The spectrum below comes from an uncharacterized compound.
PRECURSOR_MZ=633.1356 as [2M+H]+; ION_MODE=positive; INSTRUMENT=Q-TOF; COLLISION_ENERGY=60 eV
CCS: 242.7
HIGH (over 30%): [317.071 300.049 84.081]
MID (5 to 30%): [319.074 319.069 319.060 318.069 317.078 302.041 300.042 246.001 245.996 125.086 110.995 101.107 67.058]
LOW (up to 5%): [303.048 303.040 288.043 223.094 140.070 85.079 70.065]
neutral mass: 316.0648
formula: C13H17ClN2O3S
groups: amide; primary amine; benzene ring; piperidine; aryl chloride
smiles: NC1CCCN(C(=O)CS(=O)(=O)c2ccc(Cl)cc2)C1
